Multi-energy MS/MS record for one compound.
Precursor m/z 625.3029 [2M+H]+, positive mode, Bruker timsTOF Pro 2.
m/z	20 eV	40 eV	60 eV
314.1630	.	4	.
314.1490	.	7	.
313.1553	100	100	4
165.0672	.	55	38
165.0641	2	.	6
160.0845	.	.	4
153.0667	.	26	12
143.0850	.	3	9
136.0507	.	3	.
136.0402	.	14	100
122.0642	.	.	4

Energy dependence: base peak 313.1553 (C18H21N2O3+) at low CE -> 136.0402 (C7H6NO2+) at high CE.
Question: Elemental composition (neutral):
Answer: C18H20N2O3
Question: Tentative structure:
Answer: Cc1cc(C(=O)NCC2CCOC2c2ccccc2)cc(O)n1
